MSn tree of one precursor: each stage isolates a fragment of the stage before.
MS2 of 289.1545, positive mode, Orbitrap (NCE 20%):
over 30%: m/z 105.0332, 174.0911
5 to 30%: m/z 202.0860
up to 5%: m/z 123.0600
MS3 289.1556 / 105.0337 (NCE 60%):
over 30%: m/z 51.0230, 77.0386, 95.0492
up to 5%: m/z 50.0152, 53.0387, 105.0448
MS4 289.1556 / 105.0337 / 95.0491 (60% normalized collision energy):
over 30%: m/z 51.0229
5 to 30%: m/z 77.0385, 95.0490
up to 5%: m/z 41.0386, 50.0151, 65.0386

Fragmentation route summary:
C16H21N2O3+, minus C9H16N2O2 gives C7H5O+
{"adduct": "[M+H]+", "formula": "C16H20N2O3", "smiles": "O=C(C1CCCN1C(=O)c1ccccc1)N1CCOCC1"}
